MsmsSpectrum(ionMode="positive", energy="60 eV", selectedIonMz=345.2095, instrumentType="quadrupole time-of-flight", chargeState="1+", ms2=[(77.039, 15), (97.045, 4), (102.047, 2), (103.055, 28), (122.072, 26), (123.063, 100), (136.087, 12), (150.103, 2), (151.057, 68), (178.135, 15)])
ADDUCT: [M+H]+
FORMULA: C19H25FN4O
SMILES: Cc1cc(C(=O)NCCCc2nnc3n2CCCCC3)cc(C)c1F
